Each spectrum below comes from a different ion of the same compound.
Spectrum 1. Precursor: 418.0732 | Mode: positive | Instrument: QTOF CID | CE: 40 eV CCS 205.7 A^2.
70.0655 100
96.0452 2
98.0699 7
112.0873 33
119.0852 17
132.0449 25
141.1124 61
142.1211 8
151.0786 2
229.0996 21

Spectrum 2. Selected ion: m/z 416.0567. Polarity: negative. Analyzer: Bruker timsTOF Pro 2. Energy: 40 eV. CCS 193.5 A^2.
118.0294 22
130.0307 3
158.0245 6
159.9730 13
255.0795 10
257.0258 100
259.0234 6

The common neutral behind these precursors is 417.0659 from 418.0732 as [M+H]+, 417.0640 from 416.0567 as [M-H]-.
Formula	C20H17Cl2N3O3
Fragments	from the [M+H]+ precursor, 132.0449 C8H6NO+, 70.0655 C4H8N+
Smiles	O=C(Nc1ccc(Cl)cc1Cl)C1CCCN1C(=O)Cc1noc2ccccc12
